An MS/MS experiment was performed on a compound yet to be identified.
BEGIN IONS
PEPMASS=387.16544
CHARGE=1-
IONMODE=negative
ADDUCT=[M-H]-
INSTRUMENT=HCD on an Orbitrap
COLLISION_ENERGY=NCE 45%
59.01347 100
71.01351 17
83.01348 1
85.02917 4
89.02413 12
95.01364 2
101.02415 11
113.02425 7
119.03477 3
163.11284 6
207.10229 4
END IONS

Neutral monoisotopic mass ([M-H]-): 387.16544 + 1.0073 = 388.1727 Da
Against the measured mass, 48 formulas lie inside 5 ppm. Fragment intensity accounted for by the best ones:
C12H21FN10O4 -1.1 ppm, 100%
C18H28O9 -1.6 ppm, 100%
C19H32O4S2 -3.8 ppm, 100%
Rather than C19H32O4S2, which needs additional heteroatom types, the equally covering C18H28O9 is selected (-1.6 ppm, RDBE 5).
Given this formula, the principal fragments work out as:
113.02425 C5H5O3-, loss of C13H22O6; hexuronic-acid or hexose ring fragment
101.02415 C4H5O3-, loss of C14H22O6
89.02413 C3H5O3-, loss of C15H22O6
71.01351 C3H3O2-, loss of C15H24O7
59.01347 C2H3O2-, loss of C16H24O7; acetate or sugar cross-ring ion
Cleavage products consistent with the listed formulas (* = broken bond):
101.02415 *C(O)C(O)C(*)CO
71.01351 *C(*)CC(=O)O
59.01347 *CC(=O)O
Biosynthetic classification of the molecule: Fatty acids > Fatty acyl glycosides > Fatty acyl glycosides of mono- and disaccharides
Known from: Solanum tuberosum, Origanum vulgare, Origanum dictamnus, among others
With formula C18H28O9, the structure that explains the spectrum is O=C(O)CC1CCC(=O)C1CC=CCCOC1OC(CO)C(O)C(O)C1O.
Alternative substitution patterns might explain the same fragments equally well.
